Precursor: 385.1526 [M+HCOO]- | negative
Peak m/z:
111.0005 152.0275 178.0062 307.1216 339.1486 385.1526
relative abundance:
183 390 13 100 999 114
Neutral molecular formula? C17H25ClN2O3. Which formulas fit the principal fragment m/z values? 339.1486 C17H24ClN2O3-; 152.0275 C8H7ClN-; 111.0005 C6H4Cl-. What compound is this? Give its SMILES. COCC(NC(=O)NC1CCOC(C)(C)C1)c1ccc(Cl)cc1. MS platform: Bruker timsTOF Pro 2. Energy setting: stepped 20/40/60 eV. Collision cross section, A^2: 198.8.
